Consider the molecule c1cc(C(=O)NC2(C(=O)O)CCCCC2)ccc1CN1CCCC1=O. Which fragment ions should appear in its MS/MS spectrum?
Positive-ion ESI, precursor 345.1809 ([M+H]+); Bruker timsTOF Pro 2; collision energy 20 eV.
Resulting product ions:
strong (>30%): 202.087 [C12H12NO2+]
medium (5-30%): 98.097 [C6H12N+] 299.176 [C18H23N2O2+] 345.180 [C19H25N2O4+]
